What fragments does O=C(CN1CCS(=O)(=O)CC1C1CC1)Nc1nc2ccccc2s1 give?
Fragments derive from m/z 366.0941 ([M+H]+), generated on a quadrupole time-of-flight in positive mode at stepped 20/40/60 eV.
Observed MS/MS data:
m/z       INTENSITY ion
366.0948  1000      C16H20N3O3S2+
188.0742  927       C8H14NO2S+
151.0328  844       C7H7N2S+
122.0968  91        C8H12N+
108.0811  78        C7H10N+
163.0329  69        C8H7N2S+
94.0655   42        C6H8N+
191.0272  39        C9H7N2OS+
